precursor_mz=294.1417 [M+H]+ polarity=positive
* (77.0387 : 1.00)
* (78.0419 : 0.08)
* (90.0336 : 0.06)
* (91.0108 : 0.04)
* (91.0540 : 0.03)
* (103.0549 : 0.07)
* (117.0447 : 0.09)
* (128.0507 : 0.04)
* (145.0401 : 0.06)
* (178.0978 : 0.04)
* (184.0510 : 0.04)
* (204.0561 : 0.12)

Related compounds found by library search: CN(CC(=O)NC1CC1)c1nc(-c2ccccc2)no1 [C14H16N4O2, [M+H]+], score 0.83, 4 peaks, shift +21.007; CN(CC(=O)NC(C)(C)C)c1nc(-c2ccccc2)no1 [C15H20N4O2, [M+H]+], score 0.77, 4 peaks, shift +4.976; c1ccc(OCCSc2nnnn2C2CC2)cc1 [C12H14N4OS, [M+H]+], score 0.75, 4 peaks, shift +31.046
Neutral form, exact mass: 293.1340
Formula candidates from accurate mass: C7H19ClF3N7 (+0.6 ppm), C17H21ClFN (-0.8 ppm), C15H17F2N3O (+1.6 ppm), C9H19N5O6 (+3.0 ppm), C8H14F3N9 (+6.8 ppm); 20 CHNOPSFCl formulas within 10 ppm
Neutral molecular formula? C15H17F2N3O
Identify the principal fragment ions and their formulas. 184.0510 C10H6N3O+, 117.0447 C7H5N2+, 77.0387 C6H5+
Precursor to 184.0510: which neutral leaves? C5H12F2
Do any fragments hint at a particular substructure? 77.0387 = phenyl
Detected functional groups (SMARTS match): benzene ring
What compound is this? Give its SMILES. O(c1ccccc1)C(F)(F)c1nnc2n1CC(C)(C)CC2
Instrument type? Bruker timsTOF Pro 2
Collision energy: 60 eV
CCS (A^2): 165.9
